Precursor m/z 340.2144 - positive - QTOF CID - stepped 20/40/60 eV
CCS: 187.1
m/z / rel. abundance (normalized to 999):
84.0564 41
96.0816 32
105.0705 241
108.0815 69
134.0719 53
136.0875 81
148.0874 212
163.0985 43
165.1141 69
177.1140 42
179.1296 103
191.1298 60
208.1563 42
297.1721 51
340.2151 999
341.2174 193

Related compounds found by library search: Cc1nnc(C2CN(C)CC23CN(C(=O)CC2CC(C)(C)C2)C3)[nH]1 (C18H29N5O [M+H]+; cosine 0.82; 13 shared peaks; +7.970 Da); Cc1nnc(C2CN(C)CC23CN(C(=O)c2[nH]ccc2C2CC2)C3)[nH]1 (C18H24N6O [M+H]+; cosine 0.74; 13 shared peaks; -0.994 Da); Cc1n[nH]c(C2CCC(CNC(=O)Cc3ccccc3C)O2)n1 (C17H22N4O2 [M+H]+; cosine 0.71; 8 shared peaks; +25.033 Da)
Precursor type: [M+H]+
Which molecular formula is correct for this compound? C19H25N5O
For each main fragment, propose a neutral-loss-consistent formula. 179.1296 C9H15N4+; 148.0874 C8H10N3+; 105.0705 C8H9+
2D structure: Cc1nnc(C2CN(C)CC23CN(C(=O)Cc2ccccc2C)C3)[nH]1
